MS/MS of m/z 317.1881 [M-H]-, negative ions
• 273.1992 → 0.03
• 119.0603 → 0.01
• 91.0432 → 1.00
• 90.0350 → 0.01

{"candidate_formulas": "C16H31O4P (-1.9 ppm), C18H26N2O3 (+3.2 ppm), C16H23FN6 (-4.5 ppm), C23H26O (-9.4 ppm); 18 CHNOPSFCl formulas within 10 ppm", "formula": "C18H26N2O3", "groups": "carboxylic acid, tertiary amine, pyridine", "smiles": "C1COCCC1C1CCCCN(Cc2ccc(C(=O)O)cn2)C1", "instrument": "Bruker timsTOF Pro 2", "collision_energy": "60 eV", "ccs": "185.3"}
